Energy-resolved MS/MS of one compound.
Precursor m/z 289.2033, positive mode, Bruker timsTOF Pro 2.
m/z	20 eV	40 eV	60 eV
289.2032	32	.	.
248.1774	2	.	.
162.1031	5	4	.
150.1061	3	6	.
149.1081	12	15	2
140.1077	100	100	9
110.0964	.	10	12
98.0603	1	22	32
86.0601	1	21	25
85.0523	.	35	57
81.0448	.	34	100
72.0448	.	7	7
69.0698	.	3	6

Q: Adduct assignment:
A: [M+H]+
Q: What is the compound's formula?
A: C16H24N4O
Q: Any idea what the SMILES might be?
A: C1CN(Cc2nnc(C3CC3)n2C2CC2)C(C2CC2)CO1
